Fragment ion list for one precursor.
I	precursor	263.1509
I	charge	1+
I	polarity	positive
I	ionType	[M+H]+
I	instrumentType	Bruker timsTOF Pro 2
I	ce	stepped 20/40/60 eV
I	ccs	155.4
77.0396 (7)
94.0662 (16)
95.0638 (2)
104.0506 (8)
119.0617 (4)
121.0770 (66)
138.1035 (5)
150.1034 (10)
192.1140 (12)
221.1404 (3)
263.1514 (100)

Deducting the [M+H]+ adduct from the precursor gives 263.1509 - 1.0073 = 262.1436 Da.
Considering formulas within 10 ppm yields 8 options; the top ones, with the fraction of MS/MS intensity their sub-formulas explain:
C10H19FN4O3 -1.9 ppm, 17%
C13H18N4O2 +2.5 ppm, 98%
C11H23N2O3P -3.8 ppm, 14%
C8H19ClN8 +5.7 ppm, 17%
C12H22O6 +7.6 ppm, 2%
Formula C13H18N4O2 matches the most product ion signal (+2.5 ppm, 7 rings plus double bonds).
So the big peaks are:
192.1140 C10H14N3O+, loss of C3H5NO
150.1034 C8H12N3+, loss of C5H7NO2
121.0770 C7H9N2+, loss of C6H10N2O2
104.0506 C7H6N+, loss of C6H13N3O2
94.0662 C6H8N+, loss of C7H11N3O2
Verdict: CC(=O)N1CC(C(=O)NC2CCc3[nH]cnc3C2)C1 (formula C13H18N4O2).
